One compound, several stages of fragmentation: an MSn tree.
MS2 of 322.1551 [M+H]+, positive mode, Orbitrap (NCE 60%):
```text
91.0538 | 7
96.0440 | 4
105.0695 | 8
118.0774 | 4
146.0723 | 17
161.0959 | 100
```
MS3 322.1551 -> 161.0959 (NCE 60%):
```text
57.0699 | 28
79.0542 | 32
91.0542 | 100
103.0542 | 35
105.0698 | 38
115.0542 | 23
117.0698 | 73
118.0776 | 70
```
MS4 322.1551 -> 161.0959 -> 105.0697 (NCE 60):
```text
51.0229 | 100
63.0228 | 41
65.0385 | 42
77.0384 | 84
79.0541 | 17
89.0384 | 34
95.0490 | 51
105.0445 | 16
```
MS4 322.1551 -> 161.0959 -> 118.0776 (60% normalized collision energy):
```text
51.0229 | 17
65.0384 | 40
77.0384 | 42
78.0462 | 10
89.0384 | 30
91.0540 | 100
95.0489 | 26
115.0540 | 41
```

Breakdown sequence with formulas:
C19H20N3O2+ -(C8H7N3O)-> C11H13O+ -(C3H4O)-> C8H9+
C19H20N3O2+ -(C8H7N3O)-> C11H13O+ -(C2H3O)-> C9H10+
{"formula": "C19H19N3O2", "smiles": "CC(C)(C)c1ccc(C(=O)Nc2cc(-c3ccccn3)no2)cc1", "name": "4-TERT-BUTYL-N-[3-(PYRIDIN-2-YL)-1,2-OXAZOL-5-YL]BENZAMIDE"}
